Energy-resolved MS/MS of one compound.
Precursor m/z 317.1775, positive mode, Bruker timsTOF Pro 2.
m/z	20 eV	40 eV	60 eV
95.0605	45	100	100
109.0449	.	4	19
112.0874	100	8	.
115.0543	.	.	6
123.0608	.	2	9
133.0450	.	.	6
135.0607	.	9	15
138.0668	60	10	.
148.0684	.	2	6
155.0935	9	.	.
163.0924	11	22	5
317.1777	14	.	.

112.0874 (C5H10N3+) dominates at low energy and 95.0605 (C5H7N2+) at high energy.
1. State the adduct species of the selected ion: [M+H]+
2. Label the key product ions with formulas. 163.0924 C11H12F+, 138.0668 C6H8N3O+, 135.0607 C9H8F+, 112.0874 C5H10N3+, 109.0449 C7H6F+, 95.0605 C5H7N2+
3. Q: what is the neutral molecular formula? C17H21FN4O
4. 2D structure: CC1CCc2c(F)cccc2C1NC(=O)NCc1nccn1C
